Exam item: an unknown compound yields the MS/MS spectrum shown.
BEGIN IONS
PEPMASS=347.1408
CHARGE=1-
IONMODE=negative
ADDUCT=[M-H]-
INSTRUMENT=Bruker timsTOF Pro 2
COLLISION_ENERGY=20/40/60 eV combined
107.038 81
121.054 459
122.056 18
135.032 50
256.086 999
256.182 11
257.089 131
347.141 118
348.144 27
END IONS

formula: C21H20N2O3
groups: amide; benzene ring; pyridine
smiles: Cc1ccc(C(=O)Nc2ccc(OCc3ccccc3)cc2C)c(=O)[nH]1
